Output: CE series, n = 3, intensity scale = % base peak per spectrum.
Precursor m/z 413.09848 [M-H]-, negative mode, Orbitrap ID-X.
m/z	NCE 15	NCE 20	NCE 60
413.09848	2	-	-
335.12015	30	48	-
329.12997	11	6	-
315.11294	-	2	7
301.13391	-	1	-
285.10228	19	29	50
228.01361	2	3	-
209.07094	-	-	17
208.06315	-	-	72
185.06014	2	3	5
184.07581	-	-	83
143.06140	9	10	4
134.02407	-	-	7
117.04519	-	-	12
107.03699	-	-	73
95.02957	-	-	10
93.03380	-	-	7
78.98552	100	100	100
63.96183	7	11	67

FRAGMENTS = 335.12015 C20H16FN2O2-, 285.10228 C19H13N2O-, 209.07094 C13H9N2O-, 184.07581 C12H10NO-, 107.03699 C6H5NO-, 95.02957 C6H4F-, 78.98552 CH3O2S-, 63.96183 O2S-
FORMULA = C21H19FN2O4S
SMILES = CS(=O)(=O)N(CC(=O)Nc1ccc(Oc2ccccc2)cc1)c1ccccc1F
